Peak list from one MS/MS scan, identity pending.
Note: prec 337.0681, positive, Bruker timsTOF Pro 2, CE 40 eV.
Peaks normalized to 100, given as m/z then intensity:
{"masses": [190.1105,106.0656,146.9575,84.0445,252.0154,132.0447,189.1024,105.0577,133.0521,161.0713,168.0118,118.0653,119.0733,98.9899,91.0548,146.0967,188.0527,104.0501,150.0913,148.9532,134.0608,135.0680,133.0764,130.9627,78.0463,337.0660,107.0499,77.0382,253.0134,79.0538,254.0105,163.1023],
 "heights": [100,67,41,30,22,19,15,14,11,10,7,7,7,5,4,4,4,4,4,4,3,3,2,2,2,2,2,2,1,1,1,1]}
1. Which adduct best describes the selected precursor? [M+H]+
2. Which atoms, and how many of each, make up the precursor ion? C15H17N2O3S2+
3. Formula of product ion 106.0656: C7H8N+
4. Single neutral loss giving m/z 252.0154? C4H7NO
5. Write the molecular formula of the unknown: C15H16N2O3S2
6. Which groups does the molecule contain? amide; aniline nitrogen; sulfonamide; benzene ring; thiophene
7. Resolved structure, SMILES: O=C(Cc1ccc(NS(=O)(=O)c2cccs2)cc1)N1CCC1
